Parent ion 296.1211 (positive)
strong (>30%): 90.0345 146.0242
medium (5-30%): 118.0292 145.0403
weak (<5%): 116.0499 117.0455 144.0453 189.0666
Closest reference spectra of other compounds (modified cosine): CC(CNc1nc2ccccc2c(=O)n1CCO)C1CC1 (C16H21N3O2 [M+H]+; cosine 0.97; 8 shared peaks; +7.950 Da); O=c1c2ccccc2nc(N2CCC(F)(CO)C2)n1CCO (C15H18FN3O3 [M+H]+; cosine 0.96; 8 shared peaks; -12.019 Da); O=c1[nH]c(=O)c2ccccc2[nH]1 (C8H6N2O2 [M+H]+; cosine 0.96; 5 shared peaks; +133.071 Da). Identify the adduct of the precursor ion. [M+H]+. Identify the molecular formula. C14H15F2N3O2. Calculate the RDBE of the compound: 8. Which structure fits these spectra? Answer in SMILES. O=c1c2ccccc2nc(NC2CC(F)(F)C2)n1CCO. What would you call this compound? 2-[(3,3-difluorocyclobutyl)amino]-3-(2-hydroxyethyl)-3,4-dihydroquinazolin-4-one. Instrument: Bruker timsTOF Pro 2. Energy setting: 60 eV. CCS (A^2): 166.4.
